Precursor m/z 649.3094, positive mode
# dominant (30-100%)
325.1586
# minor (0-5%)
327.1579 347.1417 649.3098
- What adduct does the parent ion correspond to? [2M+H]+
- Calculate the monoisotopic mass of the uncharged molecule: 324.1508
- Formula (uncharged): C16H24N2O3S
- MS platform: Bruker timsTOF Pro 2
- Collision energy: 20 eV
- CCS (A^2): 249.5
